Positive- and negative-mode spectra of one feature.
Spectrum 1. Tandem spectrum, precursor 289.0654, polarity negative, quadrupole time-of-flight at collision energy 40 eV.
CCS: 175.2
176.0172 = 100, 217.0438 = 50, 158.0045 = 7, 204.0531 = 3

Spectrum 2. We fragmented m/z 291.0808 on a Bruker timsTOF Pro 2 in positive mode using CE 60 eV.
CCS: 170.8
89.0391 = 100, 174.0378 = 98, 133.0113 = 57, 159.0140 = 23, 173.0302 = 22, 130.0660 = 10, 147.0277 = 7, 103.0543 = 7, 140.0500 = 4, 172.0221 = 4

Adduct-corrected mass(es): 290.0727 from 289.0654 as [M-H]-; 290.0735 from 291.0808 as [M+H]+.
FORMULA	C14H14N2O3S
FRAGMENTS	from the [M+H]+ precursor, 174.0378 C10H8NS+, 173.0302 C10H7NS+, 159.0140 C9H5NS+, 130.0660 C9H8N+, 89.0391 C7H5+
SMILES	Cc1nc(-c2cccc(C(=O)NCCC(=O)O)c2)cs1
